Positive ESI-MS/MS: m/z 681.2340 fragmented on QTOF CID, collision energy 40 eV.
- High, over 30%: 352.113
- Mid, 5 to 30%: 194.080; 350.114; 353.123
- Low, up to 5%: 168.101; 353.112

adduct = [2M+Na]+
formula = C16H18F3NO3
fragments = 194.080 C8H13NNaO3+; 168.101 C9H14NO2+
smiles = CC(Cc1cccc(C(F)(F)F)c1)C(=O)N1CCC(C(=O)O)C1
